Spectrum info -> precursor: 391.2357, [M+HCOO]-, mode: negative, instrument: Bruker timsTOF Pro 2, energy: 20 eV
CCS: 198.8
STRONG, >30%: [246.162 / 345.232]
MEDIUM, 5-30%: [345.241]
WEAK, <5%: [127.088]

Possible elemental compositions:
C16H31FN4O3 (-1.5 ppm), C19H30N4O2 (+1.8 ppm), C12H27FN10O (+6.2 ppm), C16H34N4O2S (-7.9 ppm), C19H35FO2S (+9.6 ppm); 18 CHNOPSFCl formulas within 10 ppm
MolecularFormula:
C19H30N4O2
Which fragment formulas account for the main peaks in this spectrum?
345.232 C19H29N4O2-; 246.162 C14H20N3O-
Deduced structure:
Cc1ccc(CCNC(=O)C2CCCN(C(=O)NCC(C)C)C2)cn1
